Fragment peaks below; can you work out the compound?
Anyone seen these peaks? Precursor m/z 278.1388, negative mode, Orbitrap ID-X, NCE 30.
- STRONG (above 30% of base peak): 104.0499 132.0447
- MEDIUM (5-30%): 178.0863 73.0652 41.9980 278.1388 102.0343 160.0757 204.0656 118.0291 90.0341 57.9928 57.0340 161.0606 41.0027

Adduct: [M-H]-
Formula: C15H21NO4
Smiles: CC(C)(C)OC(=O)N(CCC(=O)O)Cc1ccccc1
